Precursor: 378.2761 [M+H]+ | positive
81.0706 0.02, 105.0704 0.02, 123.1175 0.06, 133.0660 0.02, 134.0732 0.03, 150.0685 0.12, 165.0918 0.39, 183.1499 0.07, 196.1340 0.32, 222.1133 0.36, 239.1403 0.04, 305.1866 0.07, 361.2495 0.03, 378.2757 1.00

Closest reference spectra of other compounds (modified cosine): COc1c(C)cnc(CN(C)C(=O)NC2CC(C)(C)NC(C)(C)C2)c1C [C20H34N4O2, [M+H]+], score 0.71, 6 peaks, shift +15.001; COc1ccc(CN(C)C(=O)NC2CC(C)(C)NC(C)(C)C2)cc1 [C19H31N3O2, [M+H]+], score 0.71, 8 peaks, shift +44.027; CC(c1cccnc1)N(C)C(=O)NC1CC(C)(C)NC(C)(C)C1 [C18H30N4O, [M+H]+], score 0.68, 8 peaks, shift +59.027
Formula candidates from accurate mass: C14H35N9OS (+0.8 ppm), C21H35N3O3 (+2.6 ppm), C16H36ClN7O (+4.9 ppm), C14H32FN9O2 (+6.7 ppm), C19H34F3N3O (+9.1 ppm); 18 CHNOPSFCl formulas within 10 ppm
Write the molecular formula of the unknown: C21H35N3O3
Annotate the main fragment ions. 305.1866 C17H25N2O3+; 222.1133 C12H16NO3+; 196.1340 C11H18NO2+; 183.1499 C10H19N2O+; 165.0918 C10H13O2+
Structural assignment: COc1ccc(CCN(C)C(=O)NC2CC(C)(C)NC(C)(C)C2)cc1OC
Which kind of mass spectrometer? Bruker timsTOF Pro 2
Which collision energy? stepped 20/40/60 eV
CCS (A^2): 187.8
